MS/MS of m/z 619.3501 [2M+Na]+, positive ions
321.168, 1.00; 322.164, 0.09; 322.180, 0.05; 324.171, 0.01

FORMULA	C17H22N4O
PRECURSOR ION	C34H44N8NaO2+
FRAGMENTS	321.168 C17H22N4NaO+
INSTRUMENT	Bruker timsTOF Pro 2
COLLISION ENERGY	40 eV
CCS	267.0
